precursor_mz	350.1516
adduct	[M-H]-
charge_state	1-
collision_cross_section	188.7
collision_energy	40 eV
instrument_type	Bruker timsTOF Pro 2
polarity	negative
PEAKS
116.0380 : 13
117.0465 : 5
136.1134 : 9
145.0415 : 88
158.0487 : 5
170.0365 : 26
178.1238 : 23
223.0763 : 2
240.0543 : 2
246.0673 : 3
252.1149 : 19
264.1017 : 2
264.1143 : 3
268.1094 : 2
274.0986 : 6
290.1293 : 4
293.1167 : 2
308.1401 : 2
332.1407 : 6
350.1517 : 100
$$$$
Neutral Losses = H2O (water) to 332.1407
Formula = C20H21N3O3
Smiles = c1(=O)c(C(=O)N2CCCCCC2c2ccc(C)o2)n[nH]c2ccccc12
